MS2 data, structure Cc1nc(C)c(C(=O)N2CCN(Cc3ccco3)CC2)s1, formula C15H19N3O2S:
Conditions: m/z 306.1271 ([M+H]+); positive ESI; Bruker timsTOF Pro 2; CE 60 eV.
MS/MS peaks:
peak 70.995 11.1
peak 81.034 100.0 C5H5O+
peak 112.022 13.1 C5H6NS+
CCS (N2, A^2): 175.1
